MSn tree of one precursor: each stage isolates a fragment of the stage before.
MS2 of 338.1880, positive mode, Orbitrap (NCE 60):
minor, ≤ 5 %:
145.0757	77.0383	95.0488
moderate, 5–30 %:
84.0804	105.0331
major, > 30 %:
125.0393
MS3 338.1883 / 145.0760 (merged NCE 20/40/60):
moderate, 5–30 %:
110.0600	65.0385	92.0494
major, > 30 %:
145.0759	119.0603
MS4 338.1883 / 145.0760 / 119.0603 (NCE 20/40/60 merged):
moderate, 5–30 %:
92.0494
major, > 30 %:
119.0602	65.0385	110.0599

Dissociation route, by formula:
C17H25FN3O3+, minus C8H16FNO3 gives C9H9N2+, minus C2H2 gives C7H7N2+
{"adduct": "[M+H]+", "formula": "C17H24FN3O3", "smiles": "CCOc1ccc(CNC(=O)N2CCCC(C(=O)NC)C2)cc1F"}
